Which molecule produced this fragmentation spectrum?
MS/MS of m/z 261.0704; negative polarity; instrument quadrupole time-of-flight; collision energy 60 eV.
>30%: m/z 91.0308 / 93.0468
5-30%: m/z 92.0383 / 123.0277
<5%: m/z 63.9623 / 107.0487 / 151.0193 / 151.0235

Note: [M-H]- assumed; M = 261.0704 + 1.0073 = 262.0777 Da.
Mass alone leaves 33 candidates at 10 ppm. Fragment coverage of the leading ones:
C13H14N2O2S +0.3 ppm, 100%
C8H15ClN6S +3.6 ppm, 99%
C10H15FN2O3S -4.1 ppm, 100%
C10H12F2N2O4 +4.4 ppm, 99%
Tie-break: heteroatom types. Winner C13H14N2O2S (+0.3 ppm, RDBE 8); runner-up C10H15FN2O3S needs more element kinds.
Major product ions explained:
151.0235 C8H7OS-, loss of C5H6N2O
123.0277 C7H7S-, loss of C6H6N2O2
93.0468 C5H5N2-, loss of C8H8O2S
92.0383 C5H4N2-, loss of C8H9O2S
91.0308 C5H3N2-, loss of C8H10O2S
Match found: C13H14N2O2S / Cc1ccc(S(=O)(=O)Nc2cccnc2)c(C)c1
